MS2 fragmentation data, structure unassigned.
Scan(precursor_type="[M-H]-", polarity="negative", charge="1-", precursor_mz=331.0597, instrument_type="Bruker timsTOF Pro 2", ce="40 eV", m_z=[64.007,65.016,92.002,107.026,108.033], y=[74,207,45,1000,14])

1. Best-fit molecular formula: C15H13ClN4O3
2. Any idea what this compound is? N-(4-chloro-2-methylphenyl)-3,6-dimethyl-7-oxo-6H,7H-[1,2]oxazolo[3,4-d]pyridazine-4-carboxamide
3. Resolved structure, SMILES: Cc1cc(Cl)ccc1NC(=O)c1nn(C)c(=O)c2noc(C)c12
